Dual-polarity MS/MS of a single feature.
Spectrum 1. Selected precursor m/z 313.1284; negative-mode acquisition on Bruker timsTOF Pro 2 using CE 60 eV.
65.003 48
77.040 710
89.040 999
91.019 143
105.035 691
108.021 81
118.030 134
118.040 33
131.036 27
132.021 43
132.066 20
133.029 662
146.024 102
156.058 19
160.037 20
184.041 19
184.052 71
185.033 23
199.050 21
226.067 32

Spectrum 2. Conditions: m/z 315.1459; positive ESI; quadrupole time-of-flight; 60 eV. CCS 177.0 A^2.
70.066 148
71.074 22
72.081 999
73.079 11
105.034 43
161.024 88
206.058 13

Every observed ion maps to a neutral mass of 314.1357 from 313.1284 as [M-H]-; 314.1386 from 315.1459 as [M+H]+.
Q: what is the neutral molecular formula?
C16H18N4O3
What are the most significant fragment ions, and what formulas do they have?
from the [M-H]- precursor, 146.024 C8H4NO2-, 133.029 C8H5O2-, 108.021 C4H2N3O-, 105.035 C7H5O-, 89.040 C7H5-
Identified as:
N-{1-[2-(dimethylamino)ethyl]-1H-pyrazol-3-yl}-6-hydroxy-1-benzofuran-3-carboxamide
Canonical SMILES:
CN(C)CCn1ccc(NC(=O)c2coc3cc(O)ccc23)n1
